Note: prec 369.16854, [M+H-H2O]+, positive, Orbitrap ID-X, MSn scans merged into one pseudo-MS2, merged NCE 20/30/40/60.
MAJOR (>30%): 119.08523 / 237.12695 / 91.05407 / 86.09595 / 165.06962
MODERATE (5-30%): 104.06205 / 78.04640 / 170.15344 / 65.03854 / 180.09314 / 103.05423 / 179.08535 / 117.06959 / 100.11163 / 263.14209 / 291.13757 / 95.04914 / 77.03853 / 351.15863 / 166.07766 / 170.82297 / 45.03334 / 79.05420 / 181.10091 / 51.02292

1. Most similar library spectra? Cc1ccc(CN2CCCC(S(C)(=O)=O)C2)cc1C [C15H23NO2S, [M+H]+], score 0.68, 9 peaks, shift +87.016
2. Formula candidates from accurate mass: C14H30N2O8S (-1.2 ppm), C16H19FN10O (-2.3 ppm), C16H31ClO8 (+2.8 ppm), C22H26O6 (-2.9 ppm), C15H31O9P (+3.3 ppm); 47 CHNOPSFCl formulas within 5 ppm
3. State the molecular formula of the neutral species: C22H26O6
4. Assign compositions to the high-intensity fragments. 237.12695 C17H17O+; 119.08523 C9H11+; 91.05407 C7H7+
5. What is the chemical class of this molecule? Isocoumarans
6. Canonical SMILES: CCc1ccc(Cc2ccc3c(c2)C2(OC3)OC(CO)C(O)C(O)C2O)cc1
7. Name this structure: Tofogliflozin
